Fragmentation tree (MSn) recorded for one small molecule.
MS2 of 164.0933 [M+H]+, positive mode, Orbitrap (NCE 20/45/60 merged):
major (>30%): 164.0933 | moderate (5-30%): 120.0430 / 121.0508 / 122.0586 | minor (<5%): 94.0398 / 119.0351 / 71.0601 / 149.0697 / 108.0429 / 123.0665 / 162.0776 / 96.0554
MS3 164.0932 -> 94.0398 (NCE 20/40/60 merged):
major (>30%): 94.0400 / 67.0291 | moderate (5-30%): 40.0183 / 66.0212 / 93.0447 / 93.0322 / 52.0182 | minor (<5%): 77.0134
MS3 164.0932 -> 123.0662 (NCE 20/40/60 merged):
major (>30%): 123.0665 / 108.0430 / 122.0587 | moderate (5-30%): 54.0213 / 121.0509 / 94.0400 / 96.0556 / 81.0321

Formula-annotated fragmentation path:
C7H10N5+ -(C2H3N)-> C5H7N4+
Question: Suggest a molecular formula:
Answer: C7H9N5
Question: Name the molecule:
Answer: 6-dimethylaminopurine
Question: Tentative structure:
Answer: CN(C)c1ncnc2nc[nH]c12
